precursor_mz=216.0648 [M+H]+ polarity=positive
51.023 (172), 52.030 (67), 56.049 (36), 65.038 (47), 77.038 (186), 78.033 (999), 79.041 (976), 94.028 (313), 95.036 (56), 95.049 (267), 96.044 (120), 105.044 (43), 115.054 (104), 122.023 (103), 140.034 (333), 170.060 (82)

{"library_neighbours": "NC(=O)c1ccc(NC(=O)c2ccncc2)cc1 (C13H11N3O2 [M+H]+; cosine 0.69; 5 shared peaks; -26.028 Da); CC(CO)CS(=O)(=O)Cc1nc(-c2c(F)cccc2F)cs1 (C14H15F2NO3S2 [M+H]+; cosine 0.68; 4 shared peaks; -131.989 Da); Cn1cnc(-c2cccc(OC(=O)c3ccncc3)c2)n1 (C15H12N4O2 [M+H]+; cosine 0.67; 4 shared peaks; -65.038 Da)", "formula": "C12H9NO3", "fragments": "140.034 C6H6NO3+; 95.049 C6H7O+; 94.028 C5H4NO+; 79.041 C5H5N+; 78.033 C5H4N+", "smiles": "O=C(O)c1ccncc1Oc1ccccc1", "name": "3-phenoxypyridine-4-carboxylic acid", "instrument": "Orbitrap ID-X", "collision_energy": "60% (normalized)"}
